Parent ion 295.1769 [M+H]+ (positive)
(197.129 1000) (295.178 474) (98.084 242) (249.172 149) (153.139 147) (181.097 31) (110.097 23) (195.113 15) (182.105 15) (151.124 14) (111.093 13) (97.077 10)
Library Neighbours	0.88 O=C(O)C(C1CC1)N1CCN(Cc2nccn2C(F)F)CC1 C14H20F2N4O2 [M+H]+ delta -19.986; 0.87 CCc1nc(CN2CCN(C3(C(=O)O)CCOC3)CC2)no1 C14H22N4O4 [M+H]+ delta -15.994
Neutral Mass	294.1692
Formula	C14H22N4O3
Fragments	249.172 C13H21N4O+; 197.129 C10H17N2O2+; 181.097 C9H13N2O2+; 153.139 C9H17N2+; 98.084 C5H10N2+
Rdbe	6
Groups	carboxylic acid, tertiary amine, piperazine
Smiles	CCc1nc(CN2CCN(C(C(=O)O)C3CC3)CC2)no1
Name	2-cyclopropyl-2-{4-[(5-ethyl-1,2,4-oxadiazol-3-yl)methyl]piperazin-1-yl}acetic acid
Instrument	Bruker timsTOF Pro 2
Collision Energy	20 eV
Ccs	171.3
